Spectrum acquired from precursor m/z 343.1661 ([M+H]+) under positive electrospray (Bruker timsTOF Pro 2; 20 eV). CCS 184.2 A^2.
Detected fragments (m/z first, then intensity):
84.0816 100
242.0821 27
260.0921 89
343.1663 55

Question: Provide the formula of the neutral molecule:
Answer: C19H22N2O4
Question: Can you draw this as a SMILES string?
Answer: Cc1cc(C)c(C(=O)Nc2cccc(C(=O)OC3CCNCC3)c2)o1
Question: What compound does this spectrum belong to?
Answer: piperidin-4-yl 3-(3,5-dimethylfuran-2-amido)benzoate
